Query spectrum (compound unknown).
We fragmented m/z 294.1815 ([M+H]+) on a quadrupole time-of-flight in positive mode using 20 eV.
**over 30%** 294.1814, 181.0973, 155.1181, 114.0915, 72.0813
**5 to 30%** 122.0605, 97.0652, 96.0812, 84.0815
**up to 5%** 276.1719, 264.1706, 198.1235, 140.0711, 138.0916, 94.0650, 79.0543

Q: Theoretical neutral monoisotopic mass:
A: 293.1739
Q: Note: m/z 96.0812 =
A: C6H10N+
Q: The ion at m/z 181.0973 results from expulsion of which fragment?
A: C6H11NO
Q: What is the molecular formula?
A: C15H23N3O3
Q: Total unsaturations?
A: 6
Q: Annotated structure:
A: C=CC1OCCC1NC(=O)NCC1CC(=O)N(C2CC2)C1
